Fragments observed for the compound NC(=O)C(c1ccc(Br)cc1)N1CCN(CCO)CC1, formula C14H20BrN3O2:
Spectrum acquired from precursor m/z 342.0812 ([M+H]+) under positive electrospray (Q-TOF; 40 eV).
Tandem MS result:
pk 99.0926 100
pk 131.1190 22
pk 133.0529 88
pk 168.9653 22
pk 183.9766 33
Collision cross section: 172.8
